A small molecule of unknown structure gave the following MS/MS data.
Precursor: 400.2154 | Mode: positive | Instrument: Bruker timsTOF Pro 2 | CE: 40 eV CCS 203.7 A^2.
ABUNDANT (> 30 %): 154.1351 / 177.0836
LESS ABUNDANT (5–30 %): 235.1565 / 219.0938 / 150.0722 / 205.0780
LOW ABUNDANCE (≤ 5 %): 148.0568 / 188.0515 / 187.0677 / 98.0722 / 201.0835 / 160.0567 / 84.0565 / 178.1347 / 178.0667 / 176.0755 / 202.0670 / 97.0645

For [M+H]+ the neutral molecule weighs 400.2154 - 1.0073 = 399.2081.
Of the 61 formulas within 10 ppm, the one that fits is C21H26FN5O2 (+2.7 ppm, RDBE 11).
Annotated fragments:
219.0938 C12H12FN2O+, loss of C9H15N3O
205.0780 C11H10FN2O+, loss of C10H17N3O
177.0836 C10H10FN2+, loss of C11H17N3O2
154.1351 C8H16N3+, loss of C13H11FN2O2
150.0722 C9H9FN+, loss of C12H18N4O2
Candidate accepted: CC(=O)NC(Cc1c[nH]c2cc(F)ccc12)C(=O)Nc1cc(CC(C)(C)C)[nH]n1, C21H26FN5O2.
